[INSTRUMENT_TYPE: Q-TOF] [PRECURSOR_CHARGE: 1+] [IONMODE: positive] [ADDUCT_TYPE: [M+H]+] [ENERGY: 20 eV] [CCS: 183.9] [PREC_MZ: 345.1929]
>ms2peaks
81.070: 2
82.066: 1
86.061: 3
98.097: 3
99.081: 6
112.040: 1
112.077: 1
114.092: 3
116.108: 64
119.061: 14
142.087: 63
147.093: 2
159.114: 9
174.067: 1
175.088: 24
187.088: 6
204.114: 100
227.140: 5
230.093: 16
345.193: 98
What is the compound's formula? C18H24N4O3. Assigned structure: C(NC(=O)N1CCC(C)C1CO)C(C)c1nc(-c2ccccc2)no1.
